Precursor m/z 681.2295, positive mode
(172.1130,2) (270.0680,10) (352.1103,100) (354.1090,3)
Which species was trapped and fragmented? [2M+Na]+. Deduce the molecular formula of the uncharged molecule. C17H19N3O2S. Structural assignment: c1(C2CSCN2C(=O)C2CCC2)nc(-c2ccc(C)cc2)no1. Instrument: Bruker timsTOF Pro 2. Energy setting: 20/40/60 eV combined. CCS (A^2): 247.8.
